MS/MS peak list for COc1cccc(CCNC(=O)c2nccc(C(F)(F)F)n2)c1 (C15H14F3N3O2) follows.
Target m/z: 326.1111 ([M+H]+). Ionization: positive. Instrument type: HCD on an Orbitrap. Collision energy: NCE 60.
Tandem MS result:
strong, > 30 %	79.0539, 105.0695, 135.0801
medium, 5–30 %	103.0539, 120.0567, 165.0268
weak, ≤ 5 %	77.0382, 91.0539, 95.0488, 171.0554, 174.0274, 193.0220
